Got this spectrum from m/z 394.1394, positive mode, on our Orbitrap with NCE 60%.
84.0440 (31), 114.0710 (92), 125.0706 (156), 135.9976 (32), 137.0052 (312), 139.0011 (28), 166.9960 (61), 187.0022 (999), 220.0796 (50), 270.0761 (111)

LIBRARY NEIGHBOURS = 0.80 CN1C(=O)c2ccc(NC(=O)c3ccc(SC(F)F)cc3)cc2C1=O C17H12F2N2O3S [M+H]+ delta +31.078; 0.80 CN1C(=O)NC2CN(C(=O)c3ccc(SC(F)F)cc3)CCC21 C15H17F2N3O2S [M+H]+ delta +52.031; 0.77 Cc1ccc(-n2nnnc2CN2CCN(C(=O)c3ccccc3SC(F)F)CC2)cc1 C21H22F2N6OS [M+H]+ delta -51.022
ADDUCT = [M+H]+
FORMULA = C19H21F2N3O2S
FRAGMENTS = 270.0761 C13H14F2NOS+; 220.0796 C12H14NOS+; 187.0022 C8H5F2OS+; 166.9960 C8H4FOS+; 137.0052 C7H5OS+; 125.0706 C6H9N2O+; 84.0440 C4H6NO+
SMILES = Cc1cc(OC2CCCN(C(=O)c3ccccc3SC(F)F)C2)nc(C)n1
